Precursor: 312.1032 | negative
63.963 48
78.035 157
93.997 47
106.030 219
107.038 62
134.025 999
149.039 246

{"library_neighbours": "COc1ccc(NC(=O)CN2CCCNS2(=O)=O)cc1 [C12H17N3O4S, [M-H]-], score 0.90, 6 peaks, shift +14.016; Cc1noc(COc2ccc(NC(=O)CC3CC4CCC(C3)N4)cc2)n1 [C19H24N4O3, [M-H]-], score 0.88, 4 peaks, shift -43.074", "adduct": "[M-H]-", "formula": "C13H19N3O4S", "precursor_ion": "C13H18N3O4S-", "fragments": "149.039 C4H9N2O2S-; 134.025 C7H4NO2-; 107.038 C6H5NO-; 106.030 C6H4NO-; 93.997 CH4NO2S-; 78.035 C5H4N-; 63.963 O2S-", "smiles": "COc1ccc(NC(=O)CN2CCCN(C)S2(=O)=O)cc1", "instrument": "Bruker timsTOF Pro 2", "collision_energy": "60 eV", "ccs": "173.8"}
